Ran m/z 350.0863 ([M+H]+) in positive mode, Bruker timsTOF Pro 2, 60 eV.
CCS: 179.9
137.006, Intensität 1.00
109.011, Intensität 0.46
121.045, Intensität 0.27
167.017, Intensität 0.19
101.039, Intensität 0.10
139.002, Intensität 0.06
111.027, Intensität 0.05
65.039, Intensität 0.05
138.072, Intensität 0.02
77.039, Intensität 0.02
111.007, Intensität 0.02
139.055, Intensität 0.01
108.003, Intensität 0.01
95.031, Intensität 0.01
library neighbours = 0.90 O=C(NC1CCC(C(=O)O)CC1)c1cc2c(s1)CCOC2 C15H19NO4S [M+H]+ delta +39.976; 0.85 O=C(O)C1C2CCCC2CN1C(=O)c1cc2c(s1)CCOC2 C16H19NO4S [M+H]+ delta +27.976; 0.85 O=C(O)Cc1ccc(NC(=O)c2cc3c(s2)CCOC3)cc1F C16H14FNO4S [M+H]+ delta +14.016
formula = C17H16FNO4S
fragments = 121.045 C8H6F+; 109.011 C6H5S+
smiles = C1COCc2cc(C(=O)NC(C)(C(=O)O)c3ccc(F)cc3)sc21
